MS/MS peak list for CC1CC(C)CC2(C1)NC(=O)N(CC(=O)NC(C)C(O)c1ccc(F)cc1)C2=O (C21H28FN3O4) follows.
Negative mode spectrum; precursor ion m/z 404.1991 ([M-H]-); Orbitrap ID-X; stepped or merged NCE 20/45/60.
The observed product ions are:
Ion m/z,INTENSITY %,Annotation
404.1994,100,C21H27FN3O4-
41.9982,55,CNO-
209.1297,52,C11H17N2O2-
195.1138,25,C10H15N2O2-
223.0897,10,C11H12FN2O2-
308.1631,9,C15H22N3O4-
192.1040,8,
225.1053,7,C11H14FN2O2-
